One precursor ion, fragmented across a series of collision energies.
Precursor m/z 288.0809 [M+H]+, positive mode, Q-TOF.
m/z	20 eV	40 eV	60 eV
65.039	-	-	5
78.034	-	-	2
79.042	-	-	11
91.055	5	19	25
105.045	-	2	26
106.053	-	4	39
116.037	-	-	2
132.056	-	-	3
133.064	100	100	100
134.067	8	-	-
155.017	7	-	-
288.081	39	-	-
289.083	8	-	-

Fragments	91.055 C7H7+
Formula	C14H13N3O2S
Smiles	Cc1ccc(S(=O)(=O)Nc2nc3ccccc3[nH]2)cc1
